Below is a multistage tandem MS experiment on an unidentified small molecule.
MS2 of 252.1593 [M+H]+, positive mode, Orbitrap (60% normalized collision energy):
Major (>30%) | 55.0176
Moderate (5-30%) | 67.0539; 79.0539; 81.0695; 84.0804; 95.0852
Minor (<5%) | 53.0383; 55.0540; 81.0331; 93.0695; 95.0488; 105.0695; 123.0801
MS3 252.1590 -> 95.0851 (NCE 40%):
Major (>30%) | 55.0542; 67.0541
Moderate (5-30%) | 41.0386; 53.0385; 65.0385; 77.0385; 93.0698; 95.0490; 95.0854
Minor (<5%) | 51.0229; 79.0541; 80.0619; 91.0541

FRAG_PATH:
C14H22NO3+ -(C7H11NO3)-> C7H11+
Q: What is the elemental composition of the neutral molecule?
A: C14H21NO3
Q: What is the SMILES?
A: O=C(NC1(C(=O)O)CCCC1)C1CC12CCCC2
